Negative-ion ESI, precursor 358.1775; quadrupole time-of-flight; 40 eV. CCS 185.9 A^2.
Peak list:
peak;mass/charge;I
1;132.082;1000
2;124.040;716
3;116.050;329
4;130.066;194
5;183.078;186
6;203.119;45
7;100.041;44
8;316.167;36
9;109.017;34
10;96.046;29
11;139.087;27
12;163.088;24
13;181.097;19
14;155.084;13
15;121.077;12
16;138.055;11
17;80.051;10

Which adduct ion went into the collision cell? [M-H]-
What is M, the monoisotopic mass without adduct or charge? 359.1845
Which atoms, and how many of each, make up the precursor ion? C19H24N3O4-
Peak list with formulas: 316.167 C17H22N3O3-, 203.119 C12H15N2O-, 183.078 C8H11N2O3-, 132.082 C9H10N-, 130.066 C9H8N-, 124.040 C6H6NO2-, 116.050 C8H6N-, 100.041 C4H6NO2-
Give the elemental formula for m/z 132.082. C9H10N-
Characteristic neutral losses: C2H2O (ketene) to 316.167
Molecular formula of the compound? C19H25N3O4
What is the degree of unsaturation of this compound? 9
Substructures: amide, alcohol, benzene ring, pyrrolidine
SMILES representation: CC(=O)N1CC(O)CC1C(=O)NC(C)C(=O)N1c2ccccc2CC1C
